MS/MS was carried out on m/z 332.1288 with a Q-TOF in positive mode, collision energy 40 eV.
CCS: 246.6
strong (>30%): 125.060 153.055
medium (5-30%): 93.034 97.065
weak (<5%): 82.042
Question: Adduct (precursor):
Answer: [M+H]+
Question: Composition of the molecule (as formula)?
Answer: C13H21N3O5S
Question: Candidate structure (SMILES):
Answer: COC(=O)c1oc(CN2CCCN(S(N)(=O)=O)CC2)cc1C
